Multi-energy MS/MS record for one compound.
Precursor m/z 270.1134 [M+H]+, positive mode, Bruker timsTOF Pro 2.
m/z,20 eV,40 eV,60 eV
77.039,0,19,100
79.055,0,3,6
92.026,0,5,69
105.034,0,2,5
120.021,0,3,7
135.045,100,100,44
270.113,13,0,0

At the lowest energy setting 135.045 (C8H7O2+) is the base peak; at the highest, 77.039 (C6H5+) is.
1. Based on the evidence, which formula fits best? C16H15NO3
2. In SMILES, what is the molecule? COc1ccccc1C(=O)N1CCOc2ccccc21
3. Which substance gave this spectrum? 4-(2-methoxybenzoyl)-3,4-dihydro-2H-1,4-benzoxazine
